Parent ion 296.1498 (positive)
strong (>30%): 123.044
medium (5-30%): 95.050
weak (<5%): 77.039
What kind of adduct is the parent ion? [M+H]+. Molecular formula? C15H21NO5. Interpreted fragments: 123.044 C7H7O2+; 95.050 C6H7O+; 77.039 C6H5+. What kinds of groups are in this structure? carboxylic acid; amide; furan. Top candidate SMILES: Cc1cc(C)c(C(=O)NCC(C(=O)O)C2CCOCC2)o1. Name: 3-[(3,5-dimethylfuran-2-yl)formamido]-2-(oxan-4-yl)propanoic acid. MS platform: Bruker timsTOF Pro 2. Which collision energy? 60 eV. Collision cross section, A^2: 168.7.
